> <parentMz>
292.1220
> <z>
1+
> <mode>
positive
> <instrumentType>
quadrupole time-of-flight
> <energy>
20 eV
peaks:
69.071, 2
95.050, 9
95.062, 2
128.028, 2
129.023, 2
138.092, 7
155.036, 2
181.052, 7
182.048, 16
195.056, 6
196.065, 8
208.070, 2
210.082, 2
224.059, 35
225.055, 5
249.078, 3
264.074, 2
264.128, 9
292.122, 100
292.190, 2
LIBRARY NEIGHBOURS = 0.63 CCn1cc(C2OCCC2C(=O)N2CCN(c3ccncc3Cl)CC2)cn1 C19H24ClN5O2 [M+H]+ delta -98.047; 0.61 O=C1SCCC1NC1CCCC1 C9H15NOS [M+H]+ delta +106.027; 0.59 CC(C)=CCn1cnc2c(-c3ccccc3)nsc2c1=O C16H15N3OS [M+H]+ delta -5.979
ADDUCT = [M+H-H2O]+
FORMULA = C15H20ClN3O2
PRECURSOR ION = C15H19ClN3O+
SMILES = c1(Cl)cccnc1N1CCN(C(=O)C(C)(O)C2CC2)CC1
